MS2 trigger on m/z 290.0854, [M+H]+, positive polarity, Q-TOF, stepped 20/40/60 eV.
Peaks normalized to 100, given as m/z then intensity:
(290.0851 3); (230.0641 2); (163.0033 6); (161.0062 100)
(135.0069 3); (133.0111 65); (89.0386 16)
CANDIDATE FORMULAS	C8H15N7OS2 (+0.6 ppm), C15H15NO3S (+3.0 ppm), C13H12FN5S (-5.6 ppm); 37 CHNOPSFCl formulas within 10 ppm
FORMULA	C15H15NO3S
FRAGMENTS	161.0062 C9H5OS+, 133.0111 C8H5S+
GROUPS	ester; amide; methoxy; benzene ring; pyrrolidine; thiophene
SMILES	COC(=O)C1CCCN1C(=O)c1ccc2sccc2c1
NAME	methyl 1-(1-benzothiophene-5-carbonyl)pyrrolidine-2-carboxylate
